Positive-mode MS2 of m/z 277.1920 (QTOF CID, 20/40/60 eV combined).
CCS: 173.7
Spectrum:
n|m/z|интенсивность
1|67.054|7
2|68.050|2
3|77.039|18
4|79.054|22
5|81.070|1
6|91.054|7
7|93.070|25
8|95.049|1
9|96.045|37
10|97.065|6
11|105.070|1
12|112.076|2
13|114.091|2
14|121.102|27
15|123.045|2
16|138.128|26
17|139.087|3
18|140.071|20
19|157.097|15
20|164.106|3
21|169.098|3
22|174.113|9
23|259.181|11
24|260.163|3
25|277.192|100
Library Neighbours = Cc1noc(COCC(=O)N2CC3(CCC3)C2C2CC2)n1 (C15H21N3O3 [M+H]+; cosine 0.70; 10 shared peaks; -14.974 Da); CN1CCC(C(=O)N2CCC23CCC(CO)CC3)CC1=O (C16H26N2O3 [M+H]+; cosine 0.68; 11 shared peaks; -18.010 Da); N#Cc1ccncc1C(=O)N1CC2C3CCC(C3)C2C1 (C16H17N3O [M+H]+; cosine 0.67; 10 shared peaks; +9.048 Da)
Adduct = [M+H]+
Neutral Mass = 276.1838
Candidate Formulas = C13H25FN2O3 (-0.7 ppm), C16H24N2O2 (+3.4 ppm), C11H25ClN6 (+6.5 ppm), C13H28N2O2S (-8.8 ppm), C9H21FN8O (+9.0 ppm); 9 CHNOPSFCl formulas within 10 ppm
Formula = C16H24N2O2
Fragments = 138.128 C9H16N+; 121.102 C9H13+; 96.045 C5H6NO+; 93.070 C7H9+; 79.054 C6H7+
Smiles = O=C1CCC(CC(=O)NCC2CC3C=CC2CC3)CN1
